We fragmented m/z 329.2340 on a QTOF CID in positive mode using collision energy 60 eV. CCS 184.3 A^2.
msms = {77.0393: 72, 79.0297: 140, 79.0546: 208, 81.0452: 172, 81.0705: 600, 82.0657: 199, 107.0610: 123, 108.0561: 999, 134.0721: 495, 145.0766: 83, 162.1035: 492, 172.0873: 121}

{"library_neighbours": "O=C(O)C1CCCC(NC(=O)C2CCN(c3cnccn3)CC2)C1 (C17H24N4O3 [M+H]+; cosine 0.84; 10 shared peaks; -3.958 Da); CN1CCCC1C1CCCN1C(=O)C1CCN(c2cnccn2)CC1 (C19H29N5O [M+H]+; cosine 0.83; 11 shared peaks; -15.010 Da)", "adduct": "[M+H]+", "formula": "C19H28N4O", "fragments": "134.0721 C7H8N3+, 108.0561 C5H6N3+, 81.0705 C6H9+", "groups": "amide; piperidine", "smiles": "CC(NC(=O)C1CCN(c2cnccn2)CC1)C1CC2CCC1C2"}
